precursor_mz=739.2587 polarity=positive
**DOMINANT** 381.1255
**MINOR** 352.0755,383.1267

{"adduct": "[2M+Na]+", "formula": "C19H22N2O3S", "groups": "amide; sulfonamide; benzene ring", "name": "N-methyl-4-[3-(propan-2-yl)-2,3-dihydro-1H-indole-1-carbonyl]benzene-1-sulfonamide", "smiles": "CNS(=O)(=O)c1ccc(C(=O)N2CC(C(C)C)c3ccccc32)cc1", "instrument": "Bruker timsTOF Pro 2", "collision_energy": "20/40/60 eV combined", "ccs": "280.4"}
